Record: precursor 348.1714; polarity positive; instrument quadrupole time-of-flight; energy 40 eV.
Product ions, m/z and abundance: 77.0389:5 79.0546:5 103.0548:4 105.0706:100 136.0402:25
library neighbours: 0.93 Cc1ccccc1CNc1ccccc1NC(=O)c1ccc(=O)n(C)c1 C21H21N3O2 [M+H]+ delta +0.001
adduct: [M+H]+
neutral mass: 347.1634
formula: C21H21N3O2
precursor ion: C21H22N3O2+
fragments: 136.0402 C7H6NO2+, 105.0706 C8H9+, 103.0548 C8H7+, 79.0546 C6H7+, 77.0389 C6H5+
diagnostic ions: 77.0389 = phenyl
smiles: c1cccc(C)c1CNc1ccccc1NC(=O)c1c[nH]c(=O)cc1C
name: 4-methyl-N-(2-{[(2-methylphenyl)methyl]amino}phenyl)-6-oxo-1,6-dihydropyridine-3-carboxamide
